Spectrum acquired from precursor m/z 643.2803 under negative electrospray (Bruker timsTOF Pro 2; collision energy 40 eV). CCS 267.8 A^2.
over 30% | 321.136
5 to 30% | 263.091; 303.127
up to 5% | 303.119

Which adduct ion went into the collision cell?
[2M-H]-
Empirical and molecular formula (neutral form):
C18H18N4O2
Key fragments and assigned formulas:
321.136 C18H17N4O2-; 303.127 C18H15N4O-
Ring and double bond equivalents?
12
Top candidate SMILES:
O=C1CCc2cc(C(=O)Nc3cnccc3NC3CC3)ccc2N1
